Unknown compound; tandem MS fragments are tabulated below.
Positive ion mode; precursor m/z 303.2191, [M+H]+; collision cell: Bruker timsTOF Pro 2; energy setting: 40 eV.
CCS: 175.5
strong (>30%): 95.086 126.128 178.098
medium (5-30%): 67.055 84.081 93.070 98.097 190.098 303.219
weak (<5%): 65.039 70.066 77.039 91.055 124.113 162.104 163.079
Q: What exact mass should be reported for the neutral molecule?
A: 302.2107
Q: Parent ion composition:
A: C17H27N4O+
Q: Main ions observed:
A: 178.098 C9H12N3O+; 126.128 C8H16N+; 98.097 C6H12N+; 95.086 C7H11+; 84.081 C5H10N+
Q: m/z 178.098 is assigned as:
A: C9H12N3O+
Q: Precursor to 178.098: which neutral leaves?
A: C8H15N
Q: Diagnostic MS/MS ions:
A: 84.081 = tetrahydropyridinium (piperidine type)
Q: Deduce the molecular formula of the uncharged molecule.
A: C17H26N4O
Q: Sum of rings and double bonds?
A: 7
Q: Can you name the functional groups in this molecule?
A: tertiary amine; nitrile; piperidine
Q: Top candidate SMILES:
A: CCc1nn(CCC2CCCCN2C)c(=O)c(C#N)c1CC
